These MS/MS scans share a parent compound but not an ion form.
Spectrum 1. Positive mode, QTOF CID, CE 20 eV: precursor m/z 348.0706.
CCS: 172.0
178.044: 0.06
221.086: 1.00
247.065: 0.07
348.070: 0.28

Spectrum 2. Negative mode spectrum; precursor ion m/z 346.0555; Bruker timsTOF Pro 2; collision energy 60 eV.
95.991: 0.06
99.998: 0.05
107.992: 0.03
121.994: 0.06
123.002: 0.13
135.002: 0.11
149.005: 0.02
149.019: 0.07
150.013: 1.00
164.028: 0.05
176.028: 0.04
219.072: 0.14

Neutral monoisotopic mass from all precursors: 347.0633 from 348.0706 as [M+H]+; 347.0628 from 346.0555 as [M-H]-.
{"formula": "C13H13N7OS2", "fragments": "from the [M+H]+ precursor, 247.065 C11H11N4OS+, 221.086 C10H13N4S+, 178.044 C8H8N3S+", "smiles": "O=C(Nc1cnsn1)N1CCN(c2ncnc3sccc23)CC1"}
